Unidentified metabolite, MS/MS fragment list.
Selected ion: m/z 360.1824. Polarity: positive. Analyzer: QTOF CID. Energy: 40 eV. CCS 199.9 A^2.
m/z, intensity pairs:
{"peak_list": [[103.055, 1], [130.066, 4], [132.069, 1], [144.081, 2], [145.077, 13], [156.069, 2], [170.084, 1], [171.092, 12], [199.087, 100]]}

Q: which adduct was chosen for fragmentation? [M+H]+. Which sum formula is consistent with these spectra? C21H21N5O. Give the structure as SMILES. c1cc(C(=O)NCc2nc3ccccc3n2C)ccc1-n1nc(C)cc1C.
